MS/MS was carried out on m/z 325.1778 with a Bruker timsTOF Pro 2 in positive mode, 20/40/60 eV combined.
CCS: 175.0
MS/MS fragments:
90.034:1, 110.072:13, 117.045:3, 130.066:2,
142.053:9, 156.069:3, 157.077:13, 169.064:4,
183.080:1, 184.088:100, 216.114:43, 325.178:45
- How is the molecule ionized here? [M+H]+
- Formula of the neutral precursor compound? C17H20N6O
- In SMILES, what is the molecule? C1(c2nnc3n2CCC3)CC(OC)CN1c1ccc(C)c(C#N)n1
